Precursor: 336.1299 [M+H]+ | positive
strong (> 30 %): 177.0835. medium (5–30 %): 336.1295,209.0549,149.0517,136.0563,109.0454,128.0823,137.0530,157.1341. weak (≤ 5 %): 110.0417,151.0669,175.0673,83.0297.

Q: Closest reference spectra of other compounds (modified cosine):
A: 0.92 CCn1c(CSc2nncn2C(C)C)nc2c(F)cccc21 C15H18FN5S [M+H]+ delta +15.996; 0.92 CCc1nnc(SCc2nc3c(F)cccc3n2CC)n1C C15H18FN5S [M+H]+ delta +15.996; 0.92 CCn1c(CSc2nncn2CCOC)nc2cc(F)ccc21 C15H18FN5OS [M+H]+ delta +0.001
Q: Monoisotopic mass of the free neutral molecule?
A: 335.1216
Q: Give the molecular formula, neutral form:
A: C15H18FN5OS
Q: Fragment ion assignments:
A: 209.0549 C10H10FN2S+; 177.0835 C10H10FN2+; 149.0517 C8H6FN2+; 128.0823 C5H10N3O+; 109.0454 C7H6F+
Q: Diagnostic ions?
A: 109.0454 = fluorobenzyl
Q: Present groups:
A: methoxy; thioether; benzene ring; imidazole; aryl fluoride
Q: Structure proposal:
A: c1ccc(F)c2nc(CSc3nncn3CCOC)n(CC)c12
Q: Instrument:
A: Bruker timsTOF Pro 2
Q: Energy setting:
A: stepped 20/40/60 eV
Q: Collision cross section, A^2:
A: 174.0
